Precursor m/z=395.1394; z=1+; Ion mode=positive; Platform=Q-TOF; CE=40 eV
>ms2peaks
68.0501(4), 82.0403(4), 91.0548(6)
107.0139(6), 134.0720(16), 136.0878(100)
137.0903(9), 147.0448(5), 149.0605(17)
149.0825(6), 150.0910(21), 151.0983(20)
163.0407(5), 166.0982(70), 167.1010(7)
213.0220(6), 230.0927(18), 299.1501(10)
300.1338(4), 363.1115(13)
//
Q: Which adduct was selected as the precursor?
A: [M+H]+
Q: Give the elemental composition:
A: C17H22N4O5S
Q: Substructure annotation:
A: methoxy; sulfonamide; benzene ring
Q: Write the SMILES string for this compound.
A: COCc1nc2n(n1)CCCC2NS(=O)(=O)c1ccc2c(c1)OCCCO2
